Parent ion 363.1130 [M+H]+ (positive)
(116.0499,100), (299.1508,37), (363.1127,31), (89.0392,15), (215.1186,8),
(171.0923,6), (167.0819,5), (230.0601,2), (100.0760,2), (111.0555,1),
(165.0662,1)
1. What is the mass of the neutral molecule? 362.1049
2. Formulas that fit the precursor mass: C16H18N4O4S (+2.3 ppm), C12H17F2N6O3P (-2.9 ppm), C12H26O8S2 (-3.3 ppm); 115 CHNOPSFCl formulas within 10 ppm
3. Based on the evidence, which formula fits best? C16H18N4O4S
4. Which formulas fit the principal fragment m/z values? 167.0819 C8H11N2O2+; 116.0499 C8H6N+; 89.0392 C7H5+
5. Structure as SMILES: c1c(C#N)cccc1CS(=O)(=O)NCC1CCC(c2nc(C)no2)O1
6. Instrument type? Bruker timsTOF Pro 2
7. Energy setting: 20/40/60 eV combined
8. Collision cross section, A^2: 180.1
